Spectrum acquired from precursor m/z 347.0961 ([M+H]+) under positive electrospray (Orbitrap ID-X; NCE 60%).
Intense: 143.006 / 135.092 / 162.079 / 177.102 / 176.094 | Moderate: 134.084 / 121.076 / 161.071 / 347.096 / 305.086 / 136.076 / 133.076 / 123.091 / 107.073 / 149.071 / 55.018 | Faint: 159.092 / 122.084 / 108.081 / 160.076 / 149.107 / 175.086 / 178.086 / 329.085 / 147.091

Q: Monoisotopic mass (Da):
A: 346.0884
Q: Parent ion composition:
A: C18H17ClFN2O2+
Q: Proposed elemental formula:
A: C18H16ClFN2O2
Q: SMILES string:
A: CN1C(=O)CCc2cc(NC(=O)Cc3c(F)cccc3Cl)ccc21
Q: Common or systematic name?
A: 2-(2-CHLORO-6-FLUOROPHENYL)-N-(1-METHYL-2-OXO-1,2,3,4-TETRAHYDROQUINOLIN-6-YL)ACETAMIDE
